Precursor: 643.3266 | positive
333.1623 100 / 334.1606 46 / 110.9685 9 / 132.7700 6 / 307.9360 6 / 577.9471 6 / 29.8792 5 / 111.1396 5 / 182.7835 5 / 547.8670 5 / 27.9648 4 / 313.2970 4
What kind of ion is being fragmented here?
[2M+Na]+
Calculate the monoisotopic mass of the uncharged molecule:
310.1681
MolecularFormula:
C19H22N2O2
Precursor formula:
C38H44N4NaO4+
Which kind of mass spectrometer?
Bruker timsTOF Pro 2
CE:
60 eV
Collision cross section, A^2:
271.5
